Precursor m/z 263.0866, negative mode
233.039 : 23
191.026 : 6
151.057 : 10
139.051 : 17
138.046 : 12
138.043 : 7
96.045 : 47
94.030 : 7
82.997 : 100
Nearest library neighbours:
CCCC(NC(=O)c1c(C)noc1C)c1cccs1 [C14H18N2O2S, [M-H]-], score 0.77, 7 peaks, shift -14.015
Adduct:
[M-H]-
Formula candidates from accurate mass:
C11H10F2N6 (+1.4 ppm), C13H16N2O2S (+2.4 ppm), C11H21O3PS (-3.9 ppm), C14H17O3P (+8.9 ppm); 25 CHNOPSFCl formulas within 10 ppm
Provide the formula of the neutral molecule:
C13H16N2O2S
Product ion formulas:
233.039 C11H9N2O2S-, 139.051 C6H7N2O2-, 138.043 C6H6N2O2-, 96.045 C5H6NO-, 94.030 C5H4NO-, 82.997 C4H3S-
Output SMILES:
CCC(NC(=O)c1c(C)noc1C)c1cccs1
MS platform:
Bruker timsTOF Pro 2
Collision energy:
40 eV
Collision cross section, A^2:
160.3
